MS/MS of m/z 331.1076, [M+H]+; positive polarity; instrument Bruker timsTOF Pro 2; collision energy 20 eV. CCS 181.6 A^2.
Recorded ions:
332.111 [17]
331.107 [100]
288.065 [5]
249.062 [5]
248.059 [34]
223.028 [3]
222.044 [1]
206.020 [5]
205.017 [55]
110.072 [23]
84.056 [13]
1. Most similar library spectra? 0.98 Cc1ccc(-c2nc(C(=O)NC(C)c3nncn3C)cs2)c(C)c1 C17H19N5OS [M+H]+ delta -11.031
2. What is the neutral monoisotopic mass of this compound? 330.0996
3. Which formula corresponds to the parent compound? C15H15ClN6O
4. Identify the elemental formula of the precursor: C15H16ClN6O+
5. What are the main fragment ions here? 248.059 C12H11ClN3O+, 205.017 C10H6ClN2O+, 110.072 C5H8N3+, 84.056 C3H6N3+
6. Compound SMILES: CC(NC(=O)c1ccn(-c2ccccc2Cl)n1)c1nncn1C
